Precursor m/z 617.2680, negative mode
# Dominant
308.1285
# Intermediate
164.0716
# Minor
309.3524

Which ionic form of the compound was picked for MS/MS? [2M-H]-. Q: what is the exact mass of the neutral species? 309.1365. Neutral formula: C19H19NO3. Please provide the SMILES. O=C(O)CC(NC(=O)C1CCc2ccccc21)c1ccccc1. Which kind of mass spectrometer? Bruker timsTOF Pro 2. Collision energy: 40 eV. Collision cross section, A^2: 247.0.
